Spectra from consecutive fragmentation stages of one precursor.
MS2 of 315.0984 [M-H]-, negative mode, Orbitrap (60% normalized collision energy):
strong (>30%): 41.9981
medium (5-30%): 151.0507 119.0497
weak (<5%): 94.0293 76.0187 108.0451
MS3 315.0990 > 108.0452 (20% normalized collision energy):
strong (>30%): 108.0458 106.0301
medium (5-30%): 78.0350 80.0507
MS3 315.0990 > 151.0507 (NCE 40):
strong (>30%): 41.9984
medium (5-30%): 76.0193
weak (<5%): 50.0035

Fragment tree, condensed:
C16H15N2O5- -(C10H9NO4)-> C6H6NO-
C16H15N2O5- -(C9H8O3)-> C7H7N2O2-
Which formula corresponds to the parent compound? C16H16N2O5. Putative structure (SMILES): COc1ccc(C(=O)NCc2ccc(OC)c(C(=O)O)c2)cn1.
